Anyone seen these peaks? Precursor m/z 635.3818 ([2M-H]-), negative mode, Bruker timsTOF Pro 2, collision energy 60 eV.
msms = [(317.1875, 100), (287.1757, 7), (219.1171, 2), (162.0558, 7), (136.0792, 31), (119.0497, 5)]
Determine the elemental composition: C18H26N2O3. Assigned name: 1-[(1S)-1-(3-hydroxyphenyl)ethyl]-3-{1-oxaspiro[4.5]decan-4-yl}urea. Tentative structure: CC(NC(=O)NC1CCOC12CCCCC2)c1cccc(O)c1.
